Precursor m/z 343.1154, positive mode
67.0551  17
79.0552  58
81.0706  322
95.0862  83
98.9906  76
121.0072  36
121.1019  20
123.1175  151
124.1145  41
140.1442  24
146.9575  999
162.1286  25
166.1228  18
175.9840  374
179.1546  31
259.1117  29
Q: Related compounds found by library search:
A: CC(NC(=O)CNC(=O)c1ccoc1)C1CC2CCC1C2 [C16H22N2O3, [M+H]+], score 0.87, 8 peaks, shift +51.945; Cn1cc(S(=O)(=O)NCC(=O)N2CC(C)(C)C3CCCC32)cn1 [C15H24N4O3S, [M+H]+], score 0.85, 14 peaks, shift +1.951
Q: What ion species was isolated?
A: [M+H]+
Q: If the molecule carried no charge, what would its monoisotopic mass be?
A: 342.1072
Q: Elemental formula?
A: C15H22N2O3S2
Q: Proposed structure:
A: CC(C)(C)C1=CCN(C(=O)CNS(=O)(=O)c2cccs2)CC1
Q: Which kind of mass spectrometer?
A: Bruker timsTOF Pro 2
Q: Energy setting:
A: 40 eV
Q: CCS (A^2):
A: 184.2
